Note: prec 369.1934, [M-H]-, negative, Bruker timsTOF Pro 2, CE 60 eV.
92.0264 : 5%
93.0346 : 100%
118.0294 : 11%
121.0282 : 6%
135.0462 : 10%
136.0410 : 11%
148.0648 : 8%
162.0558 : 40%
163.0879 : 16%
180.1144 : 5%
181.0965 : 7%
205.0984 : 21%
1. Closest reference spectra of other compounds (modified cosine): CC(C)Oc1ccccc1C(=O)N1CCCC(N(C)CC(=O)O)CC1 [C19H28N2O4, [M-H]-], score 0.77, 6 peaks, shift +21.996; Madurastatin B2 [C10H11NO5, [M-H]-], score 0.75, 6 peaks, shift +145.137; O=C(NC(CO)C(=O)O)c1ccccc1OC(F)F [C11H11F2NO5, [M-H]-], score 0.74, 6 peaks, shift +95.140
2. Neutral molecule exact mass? 370.2005
3. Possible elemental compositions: C20H26N4O3 (+0.5 ppm), C16H30F3N2O2P (+2.6 ppm), C17H33ClF2N2S (-3.9 ppm); 55 CHNOPSFCl formulas within 10 ppm
4. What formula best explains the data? C20H26N4O3
5. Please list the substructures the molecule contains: amide; phenol; benzene ring; piperazine; pyrazole
6. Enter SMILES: Cc1nn(C)c(C)c1CCC(=O)N1CCN(C(=O)c2ccccc2O)CC1
